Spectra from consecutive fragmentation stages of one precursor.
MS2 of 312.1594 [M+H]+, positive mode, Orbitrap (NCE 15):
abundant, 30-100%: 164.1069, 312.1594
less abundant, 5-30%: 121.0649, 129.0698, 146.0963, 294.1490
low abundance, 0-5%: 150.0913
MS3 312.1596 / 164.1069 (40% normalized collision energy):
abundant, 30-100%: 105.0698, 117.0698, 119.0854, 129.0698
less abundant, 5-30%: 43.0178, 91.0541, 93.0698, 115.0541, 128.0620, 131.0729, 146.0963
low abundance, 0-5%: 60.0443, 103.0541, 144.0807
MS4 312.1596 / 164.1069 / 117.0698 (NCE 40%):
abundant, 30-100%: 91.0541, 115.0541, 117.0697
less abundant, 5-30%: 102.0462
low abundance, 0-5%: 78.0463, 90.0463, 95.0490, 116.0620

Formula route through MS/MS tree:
C19H22NO3+, minus C9H8O2 gives C10H14NO+, minus CH5NO gives C9H9+
Formula: C19H21NO3
Smiles: COc1ccc(CC(=O)NCC2Cc3ccccc3CO2)cc1
